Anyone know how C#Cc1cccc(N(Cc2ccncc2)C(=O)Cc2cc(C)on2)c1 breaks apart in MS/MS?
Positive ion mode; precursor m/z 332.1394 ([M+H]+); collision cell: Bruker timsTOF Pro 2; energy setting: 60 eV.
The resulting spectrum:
79.0425 11 C5H5N+
80.0501 37 C5H6N+
92.0501 22 C6H6N+
93.0578 100 C6H7N+
96.0451 9 C5H6NO+
101.0391 4 C8H5+
107.0608 39 C6H7N2+
117.0575 17 C8H7N+
130.0654 11 C9H8N+
165.0706 3
180.0819 3
191.0731 3 C14H9N+
193.0889 3
205.0767 5 C14H9N2+
206.0835 6 C14H10N2+
207.0917 26 C14H11N2+
CCS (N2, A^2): 183.8
